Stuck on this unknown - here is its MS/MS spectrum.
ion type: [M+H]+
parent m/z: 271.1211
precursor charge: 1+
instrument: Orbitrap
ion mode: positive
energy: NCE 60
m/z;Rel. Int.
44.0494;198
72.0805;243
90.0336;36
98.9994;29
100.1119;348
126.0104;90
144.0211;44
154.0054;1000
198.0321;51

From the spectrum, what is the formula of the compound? C13H19ClN2O2. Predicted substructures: ester; tertiary amine; aniline nitrogen; benzene ring; aryl chloride. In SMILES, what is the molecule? CCN(CC)CCOC(=O)c1ccc(N)cc1Cl. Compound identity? Chloroprocaine.
